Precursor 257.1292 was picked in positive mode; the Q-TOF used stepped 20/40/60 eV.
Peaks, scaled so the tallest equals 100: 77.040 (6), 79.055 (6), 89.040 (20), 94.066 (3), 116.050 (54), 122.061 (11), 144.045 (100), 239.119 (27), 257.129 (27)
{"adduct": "[M+H]+", "formula": "C15H16N2O2", "smiles": "O=C(c1cc2ccccn2c1)N1CC(O)C2(CC2)C1"}
